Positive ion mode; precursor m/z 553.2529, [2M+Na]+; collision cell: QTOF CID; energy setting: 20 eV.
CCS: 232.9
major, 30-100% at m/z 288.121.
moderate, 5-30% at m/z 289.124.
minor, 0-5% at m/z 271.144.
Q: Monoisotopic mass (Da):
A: 265.1314
Q: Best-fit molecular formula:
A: C14H19NO4
Q: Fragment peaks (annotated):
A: 288.121 C14H19NNaO4+
